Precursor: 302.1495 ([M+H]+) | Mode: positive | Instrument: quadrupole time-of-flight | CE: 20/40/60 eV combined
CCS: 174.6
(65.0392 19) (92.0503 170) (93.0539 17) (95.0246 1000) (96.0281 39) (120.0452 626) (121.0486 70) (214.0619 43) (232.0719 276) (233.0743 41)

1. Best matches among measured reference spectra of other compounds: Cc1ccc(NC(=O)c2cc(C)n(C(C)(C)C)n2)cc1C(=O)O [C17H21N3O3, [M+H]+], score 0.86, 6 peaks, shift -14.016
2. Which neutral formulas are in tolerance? C13H23ClF3NO (+0.7 ppm), C12H23F3NO2P (+1.2 ppm), C16H19N3O3 (-1.4 ppm), C9H19N9OS (-3.7 ppm), C16H22ClF2N (+4.4 ppm); 29 CHNOPSFCl formulas within 10 ppm
3. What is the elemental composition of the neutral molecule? C16H19N3O3
4. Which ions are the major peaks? 232.0719 C11H10N3O3+; 214.0619 C11H8N3O2+; 120.0452 C7H6NO+; 95.0246 C4H3N2O+; 92.0503 C6H6N+
5. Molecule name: 3-[1-(pentan-3-yl)-1H-pyrazole-5-amido]benzoic acid
6. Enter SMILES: n1ccc(C(=O)Nc2cccc(C(=O)O)c2)n1C(CC)CC
